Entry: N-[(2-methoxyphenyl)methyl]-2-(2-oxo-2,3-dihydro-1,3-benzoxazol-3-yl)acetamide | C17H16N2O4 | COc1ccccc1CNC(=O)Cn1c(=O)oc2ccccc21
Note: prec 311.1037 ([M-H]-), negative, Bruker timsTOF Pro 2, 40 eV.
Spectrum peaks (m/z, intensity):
93.033;8 118.030;17 120.046;100 134.025;21 148.038;3
CCS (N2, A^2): 172.9
